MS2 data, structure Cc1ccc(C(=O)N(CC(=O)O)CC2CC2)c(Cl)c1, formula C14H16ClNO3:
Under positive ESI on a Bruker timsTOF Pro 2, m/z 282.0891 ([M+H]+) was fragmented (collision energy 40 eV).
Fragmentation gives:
- Intense (> 30 %): 125.0158 [C7H6Cl+] / 153.0107 [C8H6ClO+]
- Moderate (5–30 %): 89.0392 [C7H5+]
- Faint (≤ 5 %): 99.0002
CCS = 160.2
